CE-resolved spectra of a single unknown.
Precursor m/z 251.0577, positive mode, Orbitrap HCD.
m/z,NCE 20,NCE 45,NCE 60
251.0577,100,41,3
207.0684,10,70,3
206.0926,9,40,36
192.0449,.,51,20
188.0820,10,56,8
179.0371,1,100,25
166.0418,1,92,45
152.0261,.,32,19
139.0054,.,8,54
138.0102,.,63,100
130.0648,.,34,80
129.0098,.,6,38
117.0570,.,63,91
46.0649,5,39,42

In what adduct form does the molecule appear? [M+H]+. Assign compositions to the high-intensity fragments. 207.0684 C11H12ClN2+; 192.0449 C10H9ClN2+; 179.0371 C9H8ClN2+. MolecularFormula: C12H11ClN2O2. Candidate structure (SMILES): CCc1c(C(=O)O)cnn1-c1ccccc1Cl.
